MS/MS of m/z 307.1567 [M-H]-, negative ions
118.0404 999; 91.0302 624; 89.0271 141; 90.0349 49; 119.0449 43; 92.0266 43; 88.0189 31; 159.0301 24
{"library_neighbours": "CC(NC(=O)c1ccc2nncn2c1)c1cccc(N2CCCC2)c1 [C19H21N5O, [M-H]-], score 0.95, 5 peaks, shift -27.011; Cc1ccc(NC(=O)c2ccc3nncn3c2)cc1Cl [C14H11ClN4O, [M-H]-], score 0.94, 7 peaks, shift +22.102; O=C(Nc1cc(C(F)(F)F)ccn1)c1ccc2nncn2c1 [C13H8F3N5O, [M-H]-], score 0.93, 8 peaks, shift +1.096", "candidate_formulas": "C18H20N4O (+0.9 ppm), C8H18F2N10O (+2.2 ppm), C18H28S2 (+2.4 ppm), C14H26ClFN2O2 (-8.8 ppm); 23 CHNOPSFCl formulas within 10 ppm", "formula": "C18H20N4O", "fragments": "118.0404 C6H4N3-", "smiles": "CCc1ccc(C(C)(C)NC(=O)c2ccc3nncn3c2)cc1", "name": "N-[2-(4-ethylphenyl)propan-2-yl]-[1,2,4]triazolo[4,3-a]pyridine-6-carboxamide", "instrument": "Bruker timsTOF Pro 2", "collision_energy": "60 eV", "ccs": "183.4"}
